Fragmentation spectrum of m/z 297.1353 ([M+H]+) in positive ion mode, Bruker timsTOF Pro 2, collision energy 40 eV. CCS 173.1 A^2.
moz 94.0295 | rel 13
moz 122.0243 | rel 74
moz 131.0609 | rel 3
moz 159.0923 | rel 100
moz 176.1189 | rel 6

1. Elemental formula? C16H16N4O2
2. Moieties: amide, benzene ring, pyridine, imidazole
3. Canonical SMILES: O=C(NCCCc1nc2ccccc2[nH]1)c1ccc(O)nc1
4. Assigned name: N-[3-(1H-1,3-benzodiazol-2-yl)propyl]-6-hydroxypyridine-3-carboxamide
